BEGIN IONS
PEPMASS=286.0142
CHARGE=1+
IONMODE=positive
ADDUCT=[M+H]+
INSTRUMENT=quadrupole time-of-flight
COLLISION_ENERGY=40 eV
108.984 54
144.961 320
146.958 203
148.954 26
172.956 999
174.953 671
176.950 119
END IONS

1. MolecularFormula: C11H9Cl2N3O2
2. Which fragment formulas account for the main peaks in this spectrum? 172.956 C7H3Cl2O+; 144.961 C6H3Cl2+; 108.984 C6H2Cl+
3. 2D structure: CC(NC(=O)c1c(Cl)cccc1Cl)c1ncon1
